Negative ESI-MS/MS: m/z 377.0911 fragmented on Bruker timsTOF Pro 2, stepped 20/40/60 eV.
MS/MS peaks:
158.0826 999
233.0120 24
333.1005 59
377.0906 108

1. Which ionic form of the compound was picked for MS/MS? [M-H]-
2. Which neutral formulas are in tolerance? C18H19ClN2O5 (+0.3 ppm), C13H19ClF4N2O4 (+3.8 ppm), C17H19F4O3P (-6.4 ppm), C14H15ClN8O3 (+7.4 ppm), C14H29Cl2O3PS (+8.4 ppm); 156 CHNOPSFCl formulas within 10 ppm
3. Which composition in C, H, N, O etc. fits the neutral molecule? C18H19ClN2O5
4. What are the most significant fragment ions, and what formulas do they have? 333.1005 C17H18ClN2O3-, 158.0826 C7H12NO3-
5. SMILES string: O=C(O)CN(C(=O)Cc1coc(-c2ccc(Cl)cc2)n1)C1CCOCC1
6. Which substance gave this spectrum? 2-{2-[2-(4-chlorophenyl)-1,3-oxazol-4-yl]-N-(oxan-4-yl)acetamido}acetic acid
